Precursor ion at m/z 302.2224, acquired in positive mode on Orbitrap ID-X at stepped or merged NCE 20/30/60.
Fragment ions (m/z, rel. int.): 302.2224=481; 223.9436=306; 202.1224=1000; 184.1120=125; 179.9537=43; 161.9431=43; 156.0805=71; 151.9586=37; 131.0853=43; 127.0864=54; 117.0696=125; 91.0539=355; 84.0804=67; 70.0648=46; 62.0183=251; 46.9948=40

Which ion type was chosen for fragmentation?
[M+H]+
Candidate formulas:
C18H27N3O (-1.0 ppm), C13H27F4N3 (+3.4 ppm), C11H24FN9 (+4.2 ppm); 5 CHNOPSFCl formulas within 5 ppm
Neutral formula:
C18H27N3O
Identify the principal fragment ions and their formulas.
202.1224 C13H16NO+, 117.0696 C9H9+, 91.0539 C7H7+
Calc. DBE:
7
Functional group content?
tertiary amine, urea, benzene ring, piperazine
Tentative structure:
CN1CCN(C(=O)N2CCCCC(c3ccccc3)C2)CC1
Chemical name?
(4-methylpiperazin-1-yl)(3-phenylazepan-1-yl)methanone
